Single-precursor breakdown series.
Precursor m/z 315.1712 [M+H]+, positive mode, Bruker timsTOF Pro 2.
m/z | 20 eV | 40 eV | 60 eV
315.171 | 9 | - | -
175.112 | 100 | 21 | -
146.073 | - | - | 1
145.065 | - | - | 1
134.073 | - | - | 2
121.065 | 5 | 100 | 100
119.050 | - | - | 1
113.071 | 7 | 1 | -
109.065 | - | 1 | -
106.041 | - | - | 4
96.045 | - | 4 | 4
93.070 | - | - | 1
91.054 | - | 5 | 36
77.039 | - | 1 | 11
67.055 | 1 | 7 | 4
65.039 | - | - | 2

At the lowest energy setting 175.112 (C12H15O+) is the base peak; at the highest, 121.065 (C8H9O+) is.
- Annotate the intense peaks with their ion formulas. 175.112 C12H15O+, 121.065 C8H9O+, 91.054 C7H7+, 77.039 C6H5+
- Elemental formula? C18H22N2O3
- Translate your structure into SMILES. COc1cccc(C2(C(=O)NCc3cc(C)no3)CCCC2)c1
